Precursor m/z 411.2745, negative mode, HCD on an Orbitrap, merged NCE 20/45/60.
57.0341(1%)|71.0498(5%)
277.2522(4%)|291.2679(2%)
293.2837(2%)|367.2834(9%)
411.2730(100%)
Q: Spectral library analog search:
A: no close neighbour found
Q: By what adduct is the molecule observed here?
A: [M-H]-
Q: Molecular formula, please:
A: C23H40O6
Q: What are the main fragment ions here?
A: 367.2834 C22H39O4-, 277.2522 C19H33O-, 71.0498 C4H7O-
Q: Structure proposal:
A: CC(=CC(C)CC(CO)CC(C)CC(C)C(C)O)C=C(CC(C)C(=O)O)C(=O)O
Q: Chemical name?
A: (2Z)-2-[(E)-11-hydroxy-6-(hydroxymethyl)-2,4,8,10-tetramethyldodec-2-enylidene]-4-methylpentanedioic acid
